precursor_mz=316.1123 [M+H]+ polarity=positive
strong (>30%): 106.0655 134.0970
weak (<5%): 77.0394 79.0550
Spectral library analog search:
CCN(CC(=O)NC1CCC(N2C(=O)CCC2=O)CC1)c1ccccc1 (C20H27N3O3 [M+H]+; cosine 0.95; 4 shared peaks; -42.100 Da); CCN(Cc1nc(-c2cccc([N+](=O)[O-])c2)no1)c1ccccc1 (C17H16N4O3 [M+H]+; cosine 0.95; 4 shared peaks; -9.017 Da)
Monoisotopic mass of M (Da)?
315.1041
Formula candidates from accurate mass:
C11H20F3N3S2 (-0.2 ppm), C13H18FN3O3S (-0.8 ppm), C16H17N3O2S (+2.8 ppm); 49 CHNOPSFCl formulas within 10 ppm
What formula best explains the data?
C16H17N3O2S
Fragmentation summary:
134.0970 C9H12N+; 106.0655 C7H8N+
What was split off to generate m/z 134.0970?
C7H6N2O2S
Elucidated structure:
CCN(CC1=Nc2ccccc2S(=O)(=O)N1)c1ccccc1
Which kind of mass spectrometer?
Bruker timsTOF Pro 2
Energy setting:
40 eV
Collision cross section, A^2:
173.5
